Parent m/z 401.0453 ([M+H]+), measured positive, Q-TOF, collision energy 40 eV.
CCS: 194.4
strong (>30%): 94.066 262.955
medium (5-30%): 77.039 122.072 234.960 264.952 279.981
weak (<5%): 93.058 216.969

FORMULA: C16H12ClF3N4OS
SMILES: c12ccc(C(F)(F)F)cc1sc(C(=O)NC1CCc3[nH]nnc3C1)c2Cl
